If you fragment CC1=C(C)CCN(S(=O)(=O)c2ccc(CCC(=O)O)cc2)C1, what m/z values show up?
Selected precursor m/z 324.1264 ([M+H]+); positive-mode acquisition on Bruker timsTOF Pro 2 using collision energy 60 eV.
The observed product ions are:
strong (>30%): 77.0397 103.0547 107.0497
medium (5-30%): 79.0550 91.0552 93.0706 131.0494
weak (<5%): 96.0810 102.0473 121.0655
CCS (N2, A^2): 175.1
